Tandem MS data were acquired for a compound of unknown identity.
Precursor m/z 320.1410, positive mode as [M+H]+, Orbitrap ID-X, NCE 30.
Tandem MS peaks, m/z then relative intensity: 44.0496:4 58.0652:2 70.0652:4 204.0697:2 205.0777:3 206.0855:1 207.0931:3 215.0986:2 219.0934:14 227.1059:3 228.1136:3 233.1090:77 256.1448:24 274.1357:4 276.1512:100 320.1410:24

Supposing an [M+H]+ ion, M works out to 320.1410 - 1.0073 = 319.1337 Da.
Got 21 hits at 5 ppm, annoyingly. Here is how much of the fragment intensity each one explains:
C16H18FN3O3 +1.6 ppm, 100%
C8H22FN5O5S +3.6 ppm, 99%
C12H22F4NO2P +4.1 ppm, 97%
C10H19FN7O2P +4.8 ppm, 100%
Tied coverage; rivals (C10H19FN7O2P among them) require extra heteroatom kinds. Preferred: C16H18FN3O3, +1.6 ppm, RDBE 9.
Interpretation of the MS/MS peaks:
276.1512 C15H19FN3O+, loss of carbon dioxide (CO2)
274.1357 C15H17FN3O+, loss of formic acid (or H2O + CO) (CH2O2)
256.1448 C15H18N3O+, loss of CHFO2
233.1090 C13H14FN2O+, loss of C3H5NO2
219.0934 C12H12FN2O+, loss of C4H7NO2
70.0652 C4H8N+, loss of C12H11FN2O3
44.0496 C2H6N+, loss of C14H13FN2O3
Structural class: Quinolines and derivatives / Quinoline carboxylic acids
The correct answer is norfloxacin, C16H18FN3O3, SMILES CCn1cc(C(=O)O)c(=O)c2cc(F)c(N3CCNCC3)cc21.
